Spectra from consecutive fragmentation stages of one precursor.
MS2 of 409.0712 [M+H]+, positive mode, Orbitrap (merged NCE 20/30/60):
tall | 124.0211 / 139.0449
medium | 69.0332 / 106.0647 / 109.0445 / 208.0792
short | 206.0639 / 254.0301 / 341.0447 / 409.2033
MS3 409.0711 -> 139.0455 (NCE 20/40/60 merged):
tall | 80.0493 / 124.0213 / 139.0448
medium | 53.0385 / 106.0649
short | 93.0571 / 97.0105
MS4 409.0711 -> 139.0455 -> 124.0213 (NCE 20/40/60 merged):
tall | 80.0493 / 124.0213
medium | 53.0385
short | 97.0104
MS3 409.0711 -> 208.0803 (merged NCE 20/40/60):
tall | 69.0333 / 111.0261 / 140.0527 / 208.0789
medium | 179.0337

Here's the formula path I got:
C18H21N2O3S3+ -(C11H12NO3S2)-> C7H9NS+ -(CH3)-> C6H6NS+
C18H21N2O3S3+ -(C7H7NO2S2)-> C11H14NOS+
Q: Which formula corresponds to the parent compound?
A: C18H20N2O3S3
Q: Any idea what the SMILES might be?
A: CSc1ccccc1NS(=O)(=O)c1cc2c(s1)CCN(C(=O)C1CC1)C2
Q: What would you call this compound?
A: 5-CYCLOPROPANECARBONYL-N-[2-(METHYLSULFANYL)PHENYL]-4H,5H,6H,7H-THIENO[3,2-C]PYRIDINE-2-SULFONAMIDE
